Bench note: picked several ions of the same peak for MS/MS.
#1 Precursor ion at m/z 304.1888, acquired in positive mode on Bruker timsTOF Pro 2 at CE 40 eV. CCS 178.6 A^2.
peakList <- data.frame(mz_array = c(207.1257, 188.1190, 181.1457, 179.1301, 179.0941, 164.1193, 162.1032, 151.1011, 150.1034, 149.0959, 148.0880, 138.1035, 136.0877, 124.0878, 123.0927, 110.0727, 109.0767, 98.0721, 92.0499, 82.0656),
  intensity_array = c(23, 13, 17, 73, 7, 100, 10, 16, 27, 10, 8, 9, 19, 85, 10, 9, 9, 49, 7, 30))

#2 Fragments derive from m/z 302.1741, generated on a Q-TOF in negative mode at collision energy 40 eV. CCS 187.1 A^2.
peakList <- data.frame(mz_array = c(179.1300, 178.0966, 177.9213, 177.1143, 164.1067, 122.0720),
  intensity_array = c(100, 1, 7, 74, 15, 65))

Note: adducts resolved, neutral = 303.1815 from 304.1888 as [M+H]+, 303.1814 from 302.1741 as [M-H]-.
FORMULA: C14H21N7O
FRAGMENTS: from the [M+H]+ precursor, 179.1301 C9H15N4+; 164.1193 C9H14N3+; 124.0878 C6H10N3+; 98.0721 C4H8N3+; 82.0656 C5H8N+
SMILES: n1ncc(C(=O)N2CCC(c3n[nH]c(CC)n3)CC2)n1CC
NAME: 1-(1-ethyl-1H-1,2,3-triazole-5-carbonyl)-4-(5-ethyl-1H-1,2,4-triazol-3-yl)piperidine
